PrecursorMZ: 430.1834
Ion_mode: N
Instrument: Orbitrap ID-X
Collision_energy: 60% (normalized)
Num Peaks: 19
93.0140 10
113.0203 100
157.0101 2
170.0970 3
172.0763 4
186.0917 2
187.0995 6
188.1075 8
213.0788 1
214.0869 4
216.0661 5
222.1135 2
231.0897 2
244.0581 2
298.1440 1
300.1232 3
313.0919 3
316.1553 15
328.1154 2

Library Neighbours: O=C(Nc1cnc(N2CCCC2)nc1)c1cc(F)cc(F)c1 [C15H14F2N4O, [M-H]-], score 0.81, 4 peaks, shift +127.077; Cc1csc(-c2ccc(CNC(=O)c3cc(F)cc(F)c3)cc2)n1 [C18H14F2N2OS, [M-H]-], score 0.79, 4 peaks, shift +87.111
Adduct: [M-H]-
Neutral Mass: 431.1908
Formula: C24H27F2NO4
Fragments: 316.1553 C18H22NO4-, 188.1075 C12H14NO-, 187.0995 C12H13NO-, 113.0203 C6H3F2-, 93.0140 C6H2F-
Smiles: CC1=C(C(=O)OCC2CCCO2)C(c2ccc(F)c(F)c2)C2=C(CC(C)(C)CC2=O)N1
